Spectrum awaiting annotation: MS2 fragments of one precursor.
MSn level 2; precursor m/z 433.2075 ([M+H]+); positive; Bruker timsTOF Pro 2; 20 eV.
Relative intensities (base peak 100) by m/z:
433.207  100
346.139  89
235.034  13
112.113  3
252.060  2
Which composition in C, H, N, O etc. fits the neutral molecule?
C22H29FN4O2S
Which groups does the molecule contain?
amide, tertiary amine, thioether, benzene ring, morpholine, imidazole, aryl fluoride
Elucidated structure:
O=C(CSc1ncc(-c2ccc(F)cc2)[nH]1)NCC1(N2CCOCC2)CCCCC1
